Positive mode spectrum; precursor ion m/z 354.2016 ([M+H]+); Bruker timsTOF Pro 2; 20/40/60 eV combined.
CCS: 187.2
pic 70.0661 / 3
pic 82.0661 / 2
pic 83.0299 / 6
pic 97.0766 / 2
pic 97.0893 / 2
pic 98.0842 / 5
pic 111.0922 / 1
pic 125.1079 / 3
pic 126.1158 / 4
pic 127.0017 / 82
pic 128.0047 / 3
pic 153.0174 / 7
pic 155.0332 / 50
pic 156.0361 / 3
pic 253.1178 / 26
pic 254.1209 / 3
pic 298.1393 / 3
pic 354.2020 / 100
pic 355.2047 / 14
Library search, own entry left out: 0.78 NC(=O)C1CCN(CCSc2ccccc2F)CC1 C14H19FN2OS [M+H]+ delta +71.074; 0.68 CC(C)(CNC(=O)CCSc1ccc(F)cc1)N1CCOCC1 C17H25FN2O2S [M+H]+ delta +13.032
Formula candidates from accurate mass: C18H28FN3OS (+1.7 ppm), C13H23F4N7 (-2.2 ppm), C17H30ClF2NO2 (+2.9 ppm), C19H29FNO2P (+6.6 ppm); 36 CHNOPSFCl formulas within 10 ppm
Give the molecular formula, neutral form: C18H28FN3OS
Identify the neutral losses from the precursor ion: C4H8 (butene) to 298.1393
Structure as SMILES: C(CSc1ccc(F)cc1)N1CCN(CC(=O)NC(C)(C)C)CC1
